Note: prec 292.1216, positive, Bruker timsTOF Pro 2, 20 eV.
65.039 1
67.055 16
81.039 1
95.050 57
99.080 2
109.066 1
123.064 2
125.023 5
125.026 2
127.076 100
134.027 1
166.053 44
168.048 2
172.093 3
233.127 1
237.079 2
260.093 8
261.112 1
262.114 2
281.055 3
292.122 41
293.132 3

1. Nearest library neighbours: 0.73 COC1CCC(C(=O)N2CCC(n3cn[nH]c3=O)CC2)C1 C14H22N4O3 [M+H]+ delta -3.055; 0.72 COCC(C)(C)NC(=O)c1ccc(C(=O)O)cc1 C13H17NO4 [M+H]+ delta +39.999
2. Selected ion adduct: [M+H]+
3. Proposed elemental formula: C12H21NO5S
4. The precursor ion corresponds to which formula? C12H22NO5S+
5. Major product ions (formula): 166.053 C5H12NO3S+, 127.076 C7H11O2+, 95.050 C6H7O+, 67.055 C5H7+
6. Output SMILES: COC1CCC(C(=O)NC2CS(=O)(=O)CC2OC)C1
